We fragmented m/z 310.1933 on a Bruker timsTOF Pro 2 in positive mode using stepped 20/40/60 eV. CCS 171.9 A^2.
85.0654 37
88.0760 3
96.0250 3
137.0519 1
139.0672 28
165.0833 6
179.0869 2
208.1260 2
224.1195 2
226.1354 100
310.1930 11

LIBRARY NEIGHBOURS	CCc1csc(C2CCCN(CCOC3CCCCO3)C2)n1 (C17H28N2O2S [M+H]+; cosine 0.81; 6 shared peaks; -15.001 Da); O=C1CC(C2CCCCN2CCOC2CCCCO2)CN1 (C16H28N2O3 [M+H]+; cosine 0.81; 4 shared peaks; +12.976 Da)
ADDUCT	[M+H]+
FORMULA	C16H24FN3O2
NAME	1-(5-fluoropyridin-2-yl)-4-[2-(oxan-2-yloxy)ethyl]piperazine
SMILES	Fc1ccc(N2CCN(CCOC3CCCCO3)CC2)nc1
